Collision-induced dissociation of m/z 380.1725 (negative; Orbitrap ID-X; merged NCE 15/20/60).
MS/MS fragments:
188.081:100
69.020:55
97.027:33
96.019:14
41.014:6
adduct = [M-H]-
formula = C20H23N5O3
groups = amide; methoxy; benzene ring
smiles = COc1ccc(CCNC(=O)C(Cc2ccccc2)n2cnnn2)cc1OC
